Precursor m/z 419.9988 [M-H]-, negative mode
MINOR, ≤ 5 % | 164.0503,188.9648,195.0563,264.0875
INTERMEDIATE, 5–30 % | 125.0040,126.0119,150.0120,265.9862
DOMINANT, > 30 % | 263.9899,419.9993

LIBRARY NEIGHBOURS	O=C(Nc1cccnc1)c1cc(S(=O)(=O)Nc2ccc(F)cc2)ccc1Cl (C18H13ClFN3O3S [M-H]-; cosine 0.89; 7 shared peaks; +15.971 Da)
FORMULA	C18H13Cl2N3O3S
FRAGMENTS	263.9899 C12H7ClNO2S-; 126.0119 C6H5ClN-
GROUPS	amide; aniline nitrogen; sulfonamide; benzene ring; pyridine; aryl chloride
SMILES	O=C(Nc1cccnc1)c1cc(S(=O)(=O)Nc2ccc(Cl)cc2)ccc1Cl
INSTRUMENT	Bruker timsTOF Pro 2
COLLISION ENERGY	stepped 20/40/60 eV
CCS	189.4
